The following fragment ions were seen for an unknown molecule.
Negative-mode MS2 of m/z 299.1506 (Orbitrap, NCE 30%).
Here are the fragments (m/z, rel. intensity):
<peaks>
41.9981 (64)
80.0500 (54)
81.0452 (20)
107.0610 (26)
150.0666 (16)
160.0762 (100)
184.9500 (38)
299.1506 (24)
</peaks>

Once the [M-H]- adduct is accounted for, M = 299.1506 + 1.0073 = 300.1579 Da.
14 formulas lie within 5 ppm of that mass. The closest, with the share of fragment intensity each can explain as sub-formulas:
C11H21ClN8 +0.4 ppm, 68%
C11H20F4N4O +1.8 ppm, 43%
C16H20N4O2 -2.5 ppm, 88%
C9H17FN10O +2.6 ppm, 88%
C8H22ClFN8O -3.5 ppm, 51%
Coverage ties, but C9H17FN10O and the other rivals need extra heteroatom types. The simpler C16H20N4O2 is right (-2.5 ppm; RDBE 9).
So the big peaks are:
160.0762 C10H10NO-, loss of C6H9N3O
150.0666 C7H8N3O-, loss of C9H11NO
81.0452 C4H5N2-, loss of C12H14N2O2
80.0500 C5H6N-, loss of C11H13N3O2
41.9981 CNO-, loss of C15H19N3O; cyanate
Annotation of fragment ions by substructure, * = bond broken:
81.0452 *c1[nH]ncc1C
Answer: C16H20N4O2, COc1cccc(N2CCN(C(=O)c3[nH]ncc3C)CC2)c1
